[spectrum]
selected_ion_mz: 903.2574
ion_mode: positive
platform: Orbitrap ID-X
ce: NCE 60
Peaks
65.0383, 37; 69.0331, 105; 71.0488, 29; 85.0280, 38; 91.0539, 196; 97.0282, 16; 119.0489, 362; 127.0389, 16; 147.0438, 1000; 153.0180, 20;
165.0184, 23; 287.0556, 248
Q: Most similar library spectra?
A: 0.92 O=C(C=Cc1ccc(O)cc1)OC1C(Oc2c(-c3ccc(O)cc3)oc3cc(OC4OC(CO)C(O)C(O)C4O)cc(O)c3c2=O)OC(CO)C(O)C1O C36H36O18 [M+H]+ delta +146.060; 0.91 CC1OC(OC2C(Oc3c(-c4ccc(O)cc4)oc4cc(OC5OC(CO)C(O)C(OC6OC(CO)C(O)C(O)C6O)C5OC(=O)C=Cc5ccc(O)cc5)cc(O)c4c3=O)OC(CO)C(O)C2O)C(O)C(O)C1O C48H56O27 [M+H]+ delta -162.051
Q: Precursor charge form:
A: [M+H]+
Q: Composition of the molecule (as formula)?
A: C42H46O22
Q: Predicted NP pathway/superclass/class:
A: Shikimates and Phenylpropanoids > Flavonoids
Q: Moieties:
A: ester, phenol, alcohol, glycoside, benzene ring
Q: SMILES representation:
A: CC1OC(OC2C(Oc3c(-c4ccc(O)cc4)oc4cc(OC5OC(CO)C(O)C(O)C5OC(=O)C=Cc5ccc(O)cc5)cc(O)c4c3=O)OC(CO)C(O)C2O)C(O)C(O)C1O
Q: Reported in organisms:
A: Allium ursinum
